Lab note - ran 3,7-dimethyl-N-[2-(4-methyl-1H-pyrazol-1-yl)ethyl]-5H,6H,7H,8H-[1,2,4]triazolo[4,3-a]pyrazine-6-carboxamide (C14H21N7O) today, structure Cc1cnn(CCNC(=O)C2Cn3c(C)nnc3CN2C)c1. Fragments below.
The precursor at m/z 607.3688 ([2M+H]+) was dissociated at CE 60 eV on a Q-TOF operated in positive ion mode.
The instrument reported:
Intense, 30-100%: 151.0981 / 304.1884
Moderate, 5-30%: 98.0608 / 109.0764 / 125.0833 / 179.0928 / 207.1231 / 222.1337 / 236.1523
Faint, 0-5%: 82.0655 / 123.0946 / 126.1049 / 139.0878 / 169.1096 / 204.1261 / 261.1471
